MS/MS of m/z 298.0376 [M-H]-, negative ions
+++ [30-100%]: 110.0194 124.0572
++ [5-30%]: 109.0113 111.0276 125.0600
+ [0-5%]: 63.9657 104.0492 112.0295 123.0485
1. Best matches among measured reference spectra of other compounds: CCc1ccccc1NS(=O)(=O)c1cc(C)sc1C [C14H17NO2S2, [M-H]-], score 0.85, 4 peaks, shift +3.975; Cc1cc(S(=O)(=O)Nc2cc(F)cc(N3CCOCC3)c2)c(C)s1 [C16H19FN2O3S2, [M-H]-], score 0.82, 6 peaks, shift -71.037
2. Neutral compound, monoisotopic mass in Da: 299.0450
3. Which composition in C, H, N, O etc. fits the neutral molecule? C13H14FNO2S2
4. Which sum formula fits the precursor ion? C13H13FNO2S2-
5. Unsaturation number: 7
6. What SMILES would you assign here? Cc1cc(S(=O)(=O)Nc2cc(F)ccc2C)c(C)s1
7. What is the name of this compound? N-(5-fluoro-2-methylphenyl)-2,5-dimethylthiophene-3-sulfonamide
8. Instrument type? Bruker timsTOF Pro 2
9. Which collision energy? 60 eV
10. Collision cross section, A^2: 163.1
